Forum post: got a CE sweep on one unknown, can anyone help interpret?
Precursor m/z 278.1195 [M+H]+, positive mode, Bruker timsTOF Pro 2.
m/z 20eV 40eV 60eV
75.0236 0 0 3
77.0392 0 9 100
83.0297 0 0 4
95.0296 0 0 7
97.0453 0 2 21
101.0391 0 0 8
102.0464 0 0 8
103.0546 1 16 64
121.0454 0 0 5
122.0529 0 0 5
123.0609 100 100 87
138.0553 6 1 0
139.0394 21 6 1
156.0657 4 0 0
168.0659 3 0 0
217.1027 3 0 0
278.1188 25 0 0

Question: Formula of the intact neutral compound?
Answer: C15H16FNO3
Question: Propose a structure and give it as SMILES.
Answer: Cc1ccc(CNC(=O)c2oc(CO)cc2C)cc1F
Question: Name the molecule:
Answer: N-[(3-fluoro-4-methylphenyl)methyl]-5-(hydroxymethyl)-3-methylfuran-2-carboxamide
